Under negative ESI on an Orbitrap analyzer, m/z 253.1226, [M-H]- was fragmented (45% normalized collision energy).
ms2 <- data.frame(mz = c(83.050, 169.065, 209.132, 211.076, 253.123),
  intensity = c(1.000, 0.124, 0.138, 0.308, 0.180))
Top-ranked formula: C17H18O2. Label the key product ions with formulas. 211.076 C14H11O2-, 209.132 C16H17-, 83.050 C5H7O-. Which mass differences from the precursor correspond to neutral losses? C3H6 (propene) to 211.076. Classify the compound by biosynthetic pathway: Shikimates and Phenylpropanoids; Stilbenoids. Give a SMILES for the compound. CC(C)c1c(O)cc(C=Cc2ccccc2)cc1O. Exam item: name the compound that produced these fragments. Benvitimod.
